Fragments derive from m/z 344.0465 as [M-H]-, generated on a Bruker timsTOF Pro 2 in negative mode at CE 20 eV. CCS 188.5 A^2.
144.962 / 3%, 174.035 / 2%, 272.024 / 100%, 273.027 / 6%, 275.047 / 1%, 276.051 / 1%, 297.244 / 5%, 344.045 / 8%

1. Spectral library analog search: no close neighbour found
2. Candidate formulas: C15H17Cl2NO4 (+0.9 ppm), C11H18ClF2N3OS2 (-2.9 ppm), C13H15NO8S (+5.6 ppm); 105 CHNOPSFCl formulas within 10 ppm
3. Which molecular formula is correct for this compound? C15H17Cl2NO4
4. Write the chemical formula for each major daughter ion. 272.024 C12H12Cl2NO2-; 144.962 C6H3Cl2-
5. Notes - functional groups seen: carboxylic acid, amide, benzene ring, aryl chloride
6. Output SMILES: O=C(O)CCN(C(=O)c1cc(Cl)cc(Cl)c1)C1CCOCC1
7. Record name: 3-[1-(3,5-dichlorophenyl)-N-(oxan-4-yl)formamido]propanoic acid
